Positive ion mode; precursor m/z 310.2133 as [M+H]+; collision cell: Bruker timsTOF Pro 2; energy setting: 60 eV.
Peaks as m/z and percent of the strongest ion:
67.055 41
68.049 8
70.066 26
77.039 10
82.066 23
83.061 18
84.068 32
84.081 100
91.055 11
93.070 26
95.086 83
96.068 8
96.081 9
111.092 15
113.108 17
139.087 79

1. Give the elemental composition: C16H27N3O3
2. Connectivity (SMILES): COCC1CCC(NC(=O)N2CCN(C3CC3)C(=O)C2)CC1
